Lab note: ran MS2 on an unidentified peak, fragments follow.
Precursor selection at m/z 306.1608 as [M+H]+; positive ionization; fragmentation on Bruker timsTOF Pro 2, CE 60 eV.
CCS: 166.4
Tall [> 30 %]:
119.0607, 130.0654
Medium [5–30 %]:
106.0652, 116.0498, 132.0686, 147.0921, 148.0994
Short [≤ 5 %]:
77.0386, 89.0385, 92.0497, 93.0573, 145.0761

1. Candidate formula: C19H19N3O
2. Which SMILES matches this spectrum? CC(=O)N1CCCN(Cc2cccc(C#N)c2)c2ccccc21
